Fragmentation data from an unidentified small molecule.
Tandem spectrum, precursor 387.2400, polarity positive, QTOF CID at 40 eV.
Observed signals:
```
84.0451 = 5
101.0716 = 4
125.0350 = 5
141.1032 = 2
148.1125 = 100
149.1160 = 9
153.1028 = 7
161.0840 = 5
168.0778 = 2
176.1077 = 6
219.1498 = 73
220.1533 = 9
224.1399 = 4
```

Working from [M+H]+: M = 387.2400 - 1.0073 = 386.2327 Da.
Within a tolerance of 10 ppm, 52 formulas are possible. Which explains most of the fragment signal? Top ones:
C18H31FN4O4 -0.5 ppm, 100%
C21H30N4O3 +2.4 ppm, 100%
C15H31N8O2P +5.1 ppm, 100%
C18H34N4O3S -6.3 ppm, 100%
Tied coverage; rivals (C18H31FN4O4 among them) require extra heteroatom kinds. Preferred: C21H30N4O3, +2.4 ppm, RDBE 9.
Taking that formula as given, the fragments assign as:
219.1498 C13H19N2O+, loss of C8H12N2O2
176.1077 C11H14NO+, loss of C10H17N3O2
153.1028 C8H13N2O+, loss of C13H18N2O2
148.1125 C10H14N+, loss of C11H17N3O3
125.0350 C5H5N2O2+, loss of C16H26N2O
101.0716 C4H9N2O+, loss of C17H22N2O2
84.0451 C4H6NO+, loss of C17H25N3O2
Interpreted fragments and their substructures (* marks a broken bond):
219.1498 *CN(C)CC(=O)Nc1c(C)cc(C)cc1C
176.1077 *CC(=O)Nc1c(C)cc(C)cc1C
125.0350 *CC(=O)Nc1cc(*)no1
Candidate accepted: n1oc(NC(=O)CN(C)CC(=O)Nc2c(C)cc(C)cc2C)cc1C(C)(C)C, C21H30N4O3.
